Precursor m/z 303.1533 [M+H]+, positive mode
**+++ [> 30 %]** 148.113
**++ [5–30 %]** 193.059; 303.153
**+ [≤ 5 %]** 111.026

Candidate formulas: C17H22N2OS (+2.4 ppm), C7H23FN8S2 (-3.6 ppm), C16H27ClOS (-3.6 ppm), C7H20F2N8OS (+3.8 ppm); 34 CHNOPSFCl formulas within 10 ppm. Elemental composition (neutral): C17H22N2OS. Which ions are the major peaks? 148.113 C10H14N+. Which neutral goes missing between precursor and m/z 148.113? C7H9NOS. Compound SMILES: Cc1ccc(NC(C)C(=O)NCCc2cccs2)cc1C. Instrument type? Bruker timsTOF Pro 2. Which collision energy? 20 eV. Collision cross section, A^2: 176.7.
